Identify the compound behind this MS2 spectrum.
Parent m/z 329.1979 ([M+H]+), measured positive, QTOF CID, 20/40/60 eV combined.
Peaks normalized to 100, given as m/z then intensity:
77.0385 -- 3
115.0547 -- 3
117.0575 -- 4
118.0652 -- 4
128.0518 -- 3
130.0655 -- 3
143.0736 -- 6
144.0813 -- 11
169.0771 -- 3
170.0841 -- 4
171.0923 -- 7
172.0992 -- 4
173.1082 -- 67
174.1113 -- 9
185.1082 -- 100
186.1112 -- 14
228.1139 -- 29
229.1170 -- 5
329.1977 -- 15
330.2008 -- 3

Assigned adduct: [M+H]+. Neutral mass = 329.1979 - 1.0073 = 328.1906 Da.
How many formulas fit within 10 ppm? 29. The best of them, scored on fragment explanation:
C9H26FN8O2P +1.8 ppm, 89%
C18H24N4O2 +2.1 ppm, 96%
C11H21FN10O +6.8 ppm, 94%
Equal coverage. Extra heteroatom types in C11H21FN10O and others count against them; C18H24N4O2 stands (+2.1 ppm, RDBE 9).
Breaking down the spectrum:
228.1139 C13H14N3O+, loss of C5H11NO
185.1082 C12H13N2+, loss of C6H12N2O2
173.1082 C11H13N2+, loss of C7H12N2O2
172.0992 C11H12N2+, loss of C7H13N2O2
171.0923 C11H11N2+, loss of C7H14N2O2
170.0841 C11H10N2+, loss of C7H15N2O2
77.0385 C6H5+, loss of C12H20N4O2; phenyl
Fragment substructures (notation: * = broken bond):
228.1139 *C(=O)NCc1c(C)nn(-c2ccccc2)c1C
185.1082 *Cc1c(C)nn(-c2ccccc2)c1C
173.1082 *c1c(C)nn(-c2ccccc2)c1C
172.0992 *c1c(C)nn(-c2ccccc2)c1C
Result: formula C18H24N4O2, SMILES Cc1nn(-c2ccccc2)c(C)c1CNC(=O)NCC1CCOC1
